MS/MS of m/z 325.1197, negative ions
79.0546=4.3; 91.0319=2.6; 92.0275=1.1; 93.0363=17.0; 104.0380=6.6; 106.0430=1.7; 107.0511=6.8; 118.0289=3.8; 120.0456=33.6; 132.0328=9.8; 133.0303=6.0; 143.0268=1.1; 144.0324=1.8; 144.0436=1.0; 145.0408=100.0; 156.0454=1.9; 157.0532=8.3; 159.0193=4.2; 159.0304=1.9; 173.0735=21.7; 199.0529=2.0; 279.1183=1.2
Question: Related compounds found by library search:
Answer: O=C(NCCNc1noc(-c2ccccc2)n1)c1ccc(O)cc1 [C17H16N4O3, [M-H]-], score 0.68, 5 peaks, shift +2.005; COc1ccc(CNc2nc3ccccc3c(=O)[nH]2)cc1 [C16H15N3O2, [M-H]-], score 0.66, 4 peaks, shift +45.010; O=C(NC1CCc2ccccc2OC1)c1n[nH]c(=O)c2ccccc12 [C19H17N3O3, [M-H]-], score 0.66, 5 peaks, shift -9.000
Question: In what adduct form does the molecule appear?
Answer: [M-H]-
Question: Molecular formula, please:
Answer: C18H18N2O4
Question: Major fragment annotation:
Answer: 173.0735 C10H9N2O-; 145.0408 C8H5N2O-; 132.0328 C7H4N2O-; 120.0456 C7H6NO-; 93.0363 C6H5O-
Question: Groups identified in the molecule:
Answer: carboxylic acid; amide; benzene ring
Question: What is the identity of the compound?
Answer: 6-[(2-cyclopropyl-1,3-benzoxazol-5-yl)carbamoyl]cyclohex-3-ene-1-carboxylic acid
Question: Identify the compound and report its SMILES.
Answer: c1(NC(=O)C2CC=CCC2C(=O)O)ccc2oc(C3CC3)nc2c1
Question: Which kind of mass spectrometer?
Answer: Bruker timsTOF Pro 2
Question: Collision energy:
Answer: 60 eV
Question: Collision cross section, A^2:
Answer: 186.0
